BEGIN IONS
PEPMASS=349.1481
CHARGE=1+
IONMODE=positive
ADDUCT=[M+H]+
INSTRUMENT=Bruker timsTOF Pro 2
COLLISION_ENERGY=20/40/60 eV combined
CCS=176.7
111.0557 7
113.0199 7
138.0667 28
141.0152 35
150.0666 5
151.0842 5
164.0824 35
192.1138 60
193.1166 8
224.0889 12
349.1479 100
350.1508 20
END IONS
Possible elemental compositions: C17H18F2N4O2 (+3.0 ppm), C10H21N8O4P (-4.3 ppm), C13H27Cl2FN2O3 (+7.3 ppm); 71 CHNOPSFCl formulas within 10 ppm. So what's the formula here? C17H18F2N4O2. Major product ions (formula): 224.0889 C12H12F2NO+; 150.0666 C7H8N3O+; 141.0152 C7H3F2O+; 138.0667 C6H8N3O+; 113.0199 C6H3F2+; 111.0557 C5H7N2O+. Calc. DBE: 10. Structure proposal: Cn1ccnc(N2CCCC(NC(=O)c3cccc(F)c3F)C2)c1=O.
